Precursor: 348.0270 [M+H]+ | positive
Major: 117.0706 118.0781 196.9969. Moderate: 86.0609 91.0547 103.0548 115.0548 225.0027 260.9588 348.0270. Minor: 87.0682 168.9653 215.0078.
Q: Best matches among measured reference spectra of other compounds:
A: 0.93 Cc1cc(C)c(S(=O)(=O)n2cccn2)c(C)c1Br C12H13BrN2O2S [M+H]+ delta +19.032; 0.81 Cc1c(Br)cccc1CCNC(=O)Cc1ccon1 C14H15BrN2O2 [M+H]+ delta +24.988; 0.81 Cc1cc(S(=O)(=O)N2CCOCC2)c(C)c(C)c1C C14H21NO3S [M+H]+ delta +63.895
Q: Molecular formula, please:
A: C13H18BrNO3S
Q: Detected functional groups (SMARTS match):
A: sulfonamide, benzene ring, morpholine, aryl bromide
Q: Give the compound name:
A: 4-(3-bromo-2,4,6-trimethylbenzenesulfonyl)morpholine
Q: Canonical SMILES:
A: Cc1cc(C)c(S(=O)(=O)N2CCOCC2)c(C)c1Br
Q: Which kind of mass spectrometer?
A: Bruker timsTOF Pro 2
Q: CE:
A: stepped 20/40/60 eV
Q: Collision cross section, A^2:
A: 166.2
